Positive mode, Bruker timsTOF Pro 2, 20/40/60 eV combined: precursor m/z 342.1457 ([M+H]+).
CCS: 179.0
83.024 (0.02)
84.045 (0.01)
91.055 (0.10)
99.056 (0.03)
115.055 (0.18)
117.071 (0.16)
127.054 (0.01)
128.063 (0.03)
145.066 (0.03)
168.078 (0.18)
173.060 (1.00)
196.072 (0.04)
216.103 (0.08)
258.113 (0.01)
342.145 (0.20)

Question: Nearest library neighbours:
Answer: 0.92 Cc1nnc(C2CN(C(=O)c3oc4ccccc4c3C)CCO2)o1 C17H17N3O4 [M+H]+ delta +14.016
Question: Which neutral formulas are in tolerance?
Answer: C18H25ClFNS (+1.2 ppm), C18H19N3O4 (+2.5 ppm), C9H24N7O3PS (-4.3 ppm), C15H23N3O4S (-7.3 ppm); 55 CHNOPSFCl formulas within 10 ppm
Question: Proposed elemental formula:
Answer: C18H19N3O4
Question: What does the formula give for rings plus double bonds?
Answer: 11
Question: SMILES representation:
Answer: Cc1nnc(C2CN(C(=O)c3oc4c(C)cccc4c3C)CCO2)o1
